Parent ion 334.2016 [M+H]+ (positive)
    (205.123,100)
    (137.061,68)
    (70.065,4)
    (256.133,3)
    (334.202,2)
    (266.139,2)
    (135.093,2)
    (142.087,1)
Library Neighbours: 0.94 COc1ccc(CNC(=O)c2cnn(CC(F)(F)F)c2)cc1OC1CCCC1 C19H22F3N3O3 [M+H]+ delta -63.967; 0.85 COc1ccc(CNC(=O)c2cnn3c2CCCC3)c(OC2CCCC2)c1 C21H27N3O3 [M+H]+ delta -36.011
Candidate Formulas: C19H27NO4 (+0.9 ppm), C20H23N5 (-3.1 ppm), C13H28N5O3P (+4.0 ppm), C17H26F3NO2 (+8.3 ppm); 21 CHNOPSFCl formulas within 10 ppm
Formula: C19H27NO4
Fragments: 205.123 C13H17O2+; 137.061 C8H9O2+; 70.065 C4H8N+
Groups: amide; alcohol; methoxy; benzene ring
Smiles: COc1ccc(CNC(=O)C2CC(C)(O)C2)c(OC2CCCC2)c1
Instrument: Bruker timsTOF Pro 2
Collision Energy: 20 eV
Ccs: 186.5
